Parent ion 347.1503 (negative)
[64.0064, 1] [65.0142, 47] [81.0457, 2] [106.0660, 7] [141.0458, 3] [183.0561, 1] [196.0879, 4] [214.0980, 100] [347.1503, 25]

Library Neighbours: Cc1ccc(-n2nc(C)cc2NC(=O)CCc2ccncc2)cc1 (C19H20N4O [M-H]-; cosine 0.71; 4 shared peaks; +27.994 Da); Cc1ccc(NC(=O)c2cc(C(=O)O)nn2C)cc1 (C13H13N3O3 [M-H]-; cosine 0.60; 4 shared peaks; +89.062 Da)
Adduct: [M-H]-
Candidate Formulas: C20H28OS2 (-1.7 ppm), C12H21F5N4O2 (-2.6 ppm), C20H20N4O2 (-3.0 ppm), C20H25FO2S (+4.7 ppm), C13H20N10S (-5.0 ppm); 34 CHNOPSFCl formulas within 5 ppm
Formula: C20H20N4O2
Smiles: c1cccc(C)c1NC(=O)c1cc(C(=O)Nc2ccccc2C)n(C)n1
Instrument: Orbitrap ID-X, MSn scans merged into one pseudo-MS2
Collision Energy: NCE 20/30/40/60 merged
